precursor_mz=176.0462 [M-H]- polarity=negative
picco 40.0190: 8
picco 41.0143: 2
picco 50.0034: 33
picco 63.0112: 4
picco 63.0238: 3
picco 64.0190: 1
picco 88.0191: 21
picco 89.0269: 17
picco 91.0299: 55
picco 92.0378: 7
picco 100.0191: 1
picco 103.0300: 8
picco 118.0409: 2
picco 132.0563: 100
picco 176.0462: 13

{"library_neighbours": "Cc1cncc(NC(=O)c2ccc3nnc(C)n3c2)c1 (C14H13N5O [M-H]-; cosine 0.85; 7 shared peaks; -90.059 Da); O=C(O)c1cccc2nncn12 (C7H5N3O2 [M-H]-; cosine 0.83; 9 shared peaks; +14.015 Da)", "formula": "C8H7N3O2", "neutral_losses": "CO2 (carbon dioxide) to 132.0563", "rdbe": "7", "smiles": "Cc1nnc2ccc(C(=O)O)cn12", "instrument": "Orbitrap ID-X, MSn scans merged into one pseudo-MS2", "collision_energy": "merged NCE 15/20/40/60"}
